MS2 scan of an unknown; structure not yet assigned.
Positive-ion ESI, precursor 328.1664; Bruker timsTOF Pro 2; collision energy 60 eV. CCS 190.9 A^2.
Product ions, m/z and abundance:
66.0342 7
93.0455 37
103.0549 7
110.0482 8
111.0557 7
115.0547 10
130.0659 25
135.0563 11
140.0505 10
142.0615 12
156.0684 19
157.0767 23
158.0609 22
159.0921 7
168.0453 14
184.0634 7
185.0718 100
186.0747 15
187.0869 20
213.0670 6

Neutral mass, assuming [M+H]+: 328.1664 - 1.0073 = 327.1591 Da.
There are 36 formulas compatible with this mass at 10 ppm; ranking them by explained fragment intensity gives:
C18H21N3O3 +2.5 ppm, 96%
C9H23FN7O3P +2.2 ppm, 71%
C11H18FN9O2 +7.3 ppm, 66%
C9H26N7O2PS -4.6 ppm, 64%
C12H22N7O2P +5.7 ppm, 63%
Most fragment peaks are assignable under C18H21N3O3, so it is kept (+2.5 ppm, RDBE 10).
Fragment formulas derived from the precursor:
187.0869 C11H11N2O+, loss of C7H11NO2
185.0718 C11H9N2O+, loss of C7H13NO2
158.0609 C10H8NO+, loss of C8H14N2O2
157.0767 C10H9N2+, loss of C8H13NO3
93.0455 C5H5N2+, loss of C13H17NO3
Fragment-to-structure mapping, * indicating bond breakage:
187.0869 *Nc1ccc(Oc2cccc(*)c2)nc1
185.0718 *Nc1ccc(Oc2cccc(*)c2)nc1
93.0455 *Nc1ccc(*)nc1
All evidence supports C18H21N3O3 with the connectivity CC(C)(C)CC(=O)Nc1ccc(Oc2cccc(C(N)=O)c2)nc1.
